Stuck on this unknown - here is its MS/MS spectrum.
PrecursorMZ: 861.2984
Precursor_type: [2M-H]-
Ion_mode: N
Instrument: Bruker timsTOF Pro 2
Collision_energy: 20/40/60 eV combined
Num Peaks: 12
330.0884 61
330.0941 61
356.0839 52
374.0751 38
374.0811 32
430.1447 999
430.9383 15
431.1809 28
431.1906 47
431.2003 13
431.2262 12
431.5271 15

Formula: C21H25N3O5S
Smiles: CC(C)(C)OC(=O)Nc1ccc(C(=O)Nc2cccc(S(=O)(=O)NC3CC3)c2)cc1
